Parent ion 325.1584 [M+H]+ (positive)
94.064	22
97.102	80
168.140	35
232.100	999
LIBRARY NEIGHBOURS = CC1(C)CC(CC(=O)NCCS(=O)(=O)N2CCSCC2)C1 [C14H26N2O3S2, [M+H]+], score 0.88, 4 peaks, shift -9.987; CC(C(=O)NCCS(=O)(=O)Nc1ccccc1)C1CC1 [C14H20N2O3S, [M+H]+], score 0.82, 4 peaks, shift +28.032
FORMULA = C16H24N2O3S
SMILES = CC1CCCC(C(=O)NCCS(=O)(=O)Nc2ccccc2)C1
INSTRUMENT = Bruker timsTOF Pro 2
COLLISION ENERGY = 20 eV
CCS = 193.5
